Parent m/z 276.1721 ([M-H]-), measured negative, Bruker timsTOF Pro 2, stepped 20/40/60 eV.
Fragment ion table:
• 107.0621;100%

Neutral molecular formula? C15H23N3O2. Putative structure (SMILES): Cc1cncc(NC(=O)NCC2CCOC2C(C)C)c1.
